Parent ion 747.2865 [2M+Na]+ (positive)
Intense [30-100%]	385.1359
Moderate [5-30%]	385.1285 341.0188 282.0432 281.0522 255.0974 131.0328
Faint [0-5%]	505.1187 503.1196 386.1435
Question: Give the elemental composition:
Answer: C18H22N2O6
Question: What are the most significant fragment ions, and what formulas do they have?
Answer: 255.0974 C11H15N2O5+
Question: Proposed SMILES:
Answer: COc1ccc(CN2CC(C(=O)N3CCOC(C(=O)O)C3)CC2=O)cc1
Question: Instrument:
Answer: Bruker timsTOF Pro 2
Question: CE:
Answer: stepped 20/40/60 eV
Question: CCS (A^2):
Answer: 250.2
